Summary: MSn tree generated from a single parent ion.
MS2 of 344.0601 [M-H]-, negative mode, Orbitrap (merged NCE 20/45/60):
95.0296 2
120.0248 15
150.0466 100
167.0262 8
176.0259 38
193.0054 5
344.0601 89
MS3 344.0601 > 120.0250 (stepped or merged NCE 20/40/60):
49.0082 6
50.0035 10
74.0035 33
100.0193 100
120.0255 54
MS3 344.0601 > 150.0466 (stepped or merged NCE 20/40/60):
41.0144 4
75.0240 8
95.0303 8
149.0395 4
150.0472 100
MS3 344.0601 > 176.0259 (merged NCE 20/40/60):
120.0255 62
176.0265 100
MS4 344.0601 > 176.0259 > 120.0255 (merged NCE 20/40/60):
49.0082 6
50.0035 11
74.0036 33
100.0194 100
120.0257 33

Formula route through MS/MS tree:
C17H12ClFN3O2- -(C10H9ClN2O2)-> C7H3FN-
C17H12ClFN3O2- -(C10H7ClO2)-> C7H5FN3-
Molecular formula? C17H13ClFN3O2. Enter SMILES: O=C(Nc1n[nH]c2ccc(F)cc12)C1CCOc2ccc(Cl)cc21.
